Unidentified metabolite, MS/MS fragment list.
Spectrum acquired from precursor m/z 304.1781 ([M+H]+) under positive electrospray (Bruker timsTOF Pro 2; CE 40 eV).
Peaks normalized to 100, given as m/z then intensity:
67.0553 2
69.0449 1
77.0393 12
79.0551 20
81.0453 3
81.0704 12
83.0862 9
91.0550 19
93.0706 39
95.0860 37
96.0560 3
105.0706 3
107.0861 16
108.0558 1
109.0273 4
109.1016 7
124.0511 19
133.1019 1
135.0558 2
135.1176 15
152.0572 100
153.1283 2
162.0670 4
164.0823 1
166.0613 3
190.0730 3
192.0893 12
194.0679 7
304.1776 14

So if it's [M+H]+, the molecule itself is 304.1781 - 1.0073 = 303.1708 Da.
Q: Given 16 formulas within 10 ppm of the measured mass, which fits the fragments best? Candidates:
C12H22FN5O3 +0.5 ppm, 63%
C13H26N3O3P -1.2 ppm, 63%
C15H21N5O2 +4.3 ppm, 100%
C15H29NOS2 +5.8 ppm, 79%
C10H22ClN9 +7.1 ppm, 99%
Flag: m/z 153.1283 has no C10H22ClN9-derived formula; C15H21N5O2 gives C10H17O+.
Scoring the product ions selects C15H21N5O2 (mass error +4.3 ppm, RDBE 8).
Assigned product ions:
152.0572 C5H6N5O+, loss of C10H16O
95.0860 C7H11+, loss of C8H11N5O2
93.0706 C7H9+, loss of C8H13N5O2
91.0550 C7H7+, loss of C8H15N5O2
79.0551 C6H7+, loss of C9H15N5O2
Q: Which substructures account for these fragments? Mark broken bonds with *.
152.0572 *n1cnc2c(nnn2C)c1=O
79.0551 *C1(*)CCCCC1
Formula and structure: C15H21N5O2; Cn1nnc2c(=O)n(CC3CC4(CCCCC4)CO3)cnc21
